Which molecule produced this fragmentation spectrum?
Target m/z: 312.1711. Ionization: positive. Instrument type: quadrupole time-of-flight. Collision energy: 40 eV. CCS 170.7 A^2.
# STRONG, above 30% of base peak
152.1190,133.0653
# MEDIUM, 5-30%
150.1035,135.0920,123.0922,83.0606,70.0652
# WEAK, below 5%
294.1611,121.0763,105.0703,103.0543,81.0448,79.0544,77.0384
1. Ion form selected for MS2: [M+H]+
2. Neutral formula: C18H21N3O2
3. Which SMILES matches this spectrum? C1C(c2ccn[nH]2)CCCN1C(=O)Cc1ccc2c(c1)CCO2
